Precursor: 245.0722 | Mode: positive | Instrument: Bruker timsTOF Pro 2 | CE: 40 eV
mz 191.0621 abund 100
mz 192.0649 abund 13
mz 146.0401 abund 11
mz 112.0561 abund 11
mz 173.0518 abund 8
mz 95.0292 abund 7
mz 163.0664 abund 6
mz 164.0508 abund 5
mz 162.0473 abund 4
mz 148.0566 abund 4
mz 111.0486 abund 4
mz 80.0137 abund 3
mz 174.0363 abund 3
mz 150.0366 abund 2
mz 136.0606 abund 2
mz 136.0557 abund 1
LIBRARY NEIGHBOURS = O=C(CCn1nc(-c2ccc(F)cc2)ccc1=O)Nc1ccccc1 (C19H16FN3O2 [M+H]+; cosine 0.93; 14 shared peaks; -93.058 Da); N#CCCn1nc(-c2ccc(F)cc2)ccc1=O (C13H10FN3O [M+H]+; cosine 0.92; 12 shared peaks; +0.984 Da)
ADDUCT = [M+H-NH3]+
FORMULA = C13H12FN3O2
FRAGMENTS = 191.0621 C10H8FN2O+; 174.0363 C10H5FNO+; 173.0518 C10H6FN2+; 163.0664 C9H8FN2+; 95.0292 C6H4F+; 80.0137 C4H2NO+
GROUPS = amide, benzene ring, aryl fluoride
SMILES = NC(=O)CCn1nc(-c2ccc(F)cc2)ccc1=O
NAME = 3-[3-(4-fluorophenyl)-6-oxo-1,6-dihydropyridazin-1-yl]propanamide
